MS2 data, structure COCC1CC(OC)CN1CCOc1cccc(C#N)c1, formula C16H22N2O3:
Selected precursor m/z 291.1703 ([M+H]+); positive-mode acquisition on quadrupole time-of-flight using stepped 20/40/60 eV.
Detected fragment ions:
# mz	rel. int.	ion
291.1710	1.00	C16H23N2O3+
259.1448	0.45	C15H19N2O2+
227.1188	0.13	C14H15N2O+
108.0817	0.09	C7H10N+
100.0765	0.03	C5H10NO+
146.0606	0.03	C9H8NO+
219.1130	0.03	C12H15N2O2+
102.0348	0.03	C7H4N+
80.0508	0.03	C5H6N+
91.0551	0.02	C7H7+
118.0660	0.02	C8H8N+
116.0504	0.02	C8H6N+
Collision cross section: 172.4
